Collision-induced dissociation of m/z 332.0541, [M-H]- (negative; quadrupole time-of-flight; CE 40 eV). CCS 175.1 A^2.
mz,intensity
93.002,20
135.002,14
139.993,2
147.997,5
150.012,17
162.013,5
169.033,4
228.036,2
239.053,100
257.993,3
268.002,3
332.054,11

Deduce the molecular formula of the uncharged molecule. C15H15N3O2S2
Predicted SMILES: c1(S(=O)(=O)CC)cccc(CNc2ncnc3ccsc23)c1
